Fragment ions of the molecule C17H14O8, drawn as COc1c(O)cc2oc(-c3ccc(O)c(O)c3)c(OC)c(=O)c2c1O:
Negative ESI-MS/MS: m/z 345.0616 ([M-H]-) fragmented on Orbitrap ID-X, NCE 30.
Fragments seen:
high [30-100%]: m/z 315.013	330.036
mid [5-30%]: m/z 345.059
low [0-5%]: m/z 287.018
